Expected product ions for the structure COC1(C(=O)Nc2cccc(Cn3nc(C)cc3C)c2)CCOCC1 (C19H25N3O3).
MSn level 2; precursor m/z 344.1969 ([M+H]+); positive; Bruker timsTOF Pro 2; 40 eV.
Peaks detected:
83.051 [5]
91.055 [8]
115.076 [17]
118.066 [31]
130.067 [6]
132.045 [5]
143.079 [7]
158.061 [6]
158.097 [15]
168.082 [16]
170.097 [6]
172.077 [5]
173.093 [6]
180.082 [14]
186.092 [100]
188.108 [26]
198.093 [11]
216.103 [40]
248.129 [5]
